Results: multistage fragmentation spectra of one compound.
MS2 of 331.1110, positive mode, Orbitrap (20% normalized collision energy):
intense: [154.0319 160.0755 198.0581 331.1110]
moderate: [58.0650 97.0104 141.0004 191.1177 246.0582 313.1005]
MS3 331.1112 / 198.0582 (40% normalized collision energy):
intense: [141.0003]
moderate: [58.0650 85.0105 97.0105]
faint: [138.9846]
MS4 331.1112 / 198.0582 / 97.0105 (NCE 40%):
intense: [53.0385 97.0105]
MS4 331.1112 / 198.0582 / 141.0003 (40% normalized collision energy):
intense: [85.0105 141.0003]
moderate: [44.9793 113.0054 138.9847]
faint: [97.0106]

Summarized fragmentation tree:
C17H19N2O3S+, minus C8H7NO gives C9H12NO2S+, minus C4H7NO2 gives C5H5S+
C17H19N2O3S+, minus C8H7NO gives C9H12NO2S+, minus C3H7N gives C6H5O2S+
- Which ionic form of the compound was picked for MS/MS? [M+H]+
- what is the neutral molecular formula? C17H18N2O3S
- Which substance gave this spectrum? 3-{[methyl(2-oxo-1-phenylpyrrolidin-3-yl)amino]methyl}thiophene-2-carboxylic acid
- Resolved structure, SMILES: CN(Cc1ccsc1C(=O)O)C1CCN(c2ccccc2)C1=O
